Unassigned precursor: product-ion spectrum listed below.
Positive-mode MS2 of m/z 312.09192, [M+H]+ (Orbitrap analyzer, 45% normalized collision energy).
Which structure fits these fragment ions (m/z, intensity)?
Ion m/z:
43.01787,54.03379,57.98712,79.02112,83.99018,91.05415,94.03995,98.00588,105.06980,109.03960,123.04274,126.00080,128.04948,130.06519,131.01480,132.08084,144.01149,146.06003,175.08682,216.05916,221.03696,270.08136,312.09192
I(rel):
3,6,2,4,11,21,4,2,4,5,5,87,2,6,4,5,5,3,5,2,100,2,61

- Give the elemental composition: C15H13N5OS
- Predicted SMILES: Cc1cc(-c2nn3c(CCc4ccccc4)nnc3s2)no1
